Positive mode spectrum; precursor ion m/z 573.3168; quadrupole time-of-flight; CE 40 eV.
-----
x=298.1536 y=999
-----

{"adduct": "[2M+Na]+", "formula": "C15H21N3O2", "fragments": "298.1536 C15H21N3NaO2+"}
